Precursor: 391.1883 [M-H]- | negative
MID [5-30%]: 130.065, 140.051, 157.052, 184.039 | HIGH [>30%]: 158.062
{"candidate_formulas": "C21H24N6O2 (-1.3 ppm), C13H31ClF2N6OS (+4.9 ppm), C15H32ClF3N4S (-8.3 ppm); 85 CHNOPSFCl formulas within 10 ppm", "formula": "C21H24N6O2", "smiles": "Cc1c(C(=O)NCCN2CCN(c3ncccn3)CC2)c(O)nc2ccccc12", "instrument": "Bruker timsTOF Pro 2", "collision_energy": "60 eV", "ccs": "204.2"}
